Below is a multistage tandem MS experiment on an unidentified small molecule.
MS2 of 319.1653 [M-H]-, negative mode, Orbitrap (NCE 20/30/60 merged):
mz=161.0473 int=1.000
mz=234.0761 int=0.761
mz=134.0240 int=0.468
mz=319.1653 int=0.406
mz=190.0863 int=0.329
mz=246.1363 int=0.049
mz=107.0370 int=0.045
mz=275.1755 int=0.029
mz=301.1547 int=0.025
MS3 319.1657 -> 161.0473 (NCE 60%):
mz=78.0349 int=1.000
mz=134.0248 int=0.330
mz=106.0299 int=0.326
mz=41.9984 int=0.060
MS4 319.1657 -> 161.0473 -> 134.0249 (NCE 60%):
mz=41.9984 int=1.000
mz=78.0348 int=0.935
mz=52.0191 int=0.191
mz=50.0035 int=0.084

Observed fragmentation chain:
C17H23N2O4- -(C8H16NO2)-> C9H7NO2- -(C2H3)-> C7H4NO2-
FORMULA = C17H24N2O4
SMILES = CCOc1ccc(NC(=O)CC(C(=O)O)N2CCCCC2)cc1
